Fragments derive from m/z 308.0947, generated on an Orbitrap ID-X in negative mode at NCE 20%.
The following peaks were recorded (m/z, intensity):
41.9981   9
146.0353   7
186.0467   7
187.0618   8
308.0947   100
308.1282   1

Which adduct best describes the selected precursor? [M-H]-. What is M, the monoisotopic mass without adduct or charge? 309.1026. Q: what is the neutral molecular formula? C16H12FN5O. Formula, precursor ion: C16H11FN5O-. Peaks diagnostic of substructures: 41.9981 = cyanate. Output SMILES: O=C(NN=Cc1cn[nH]c1-c1ccc(F)cc1)c1ccncc1.
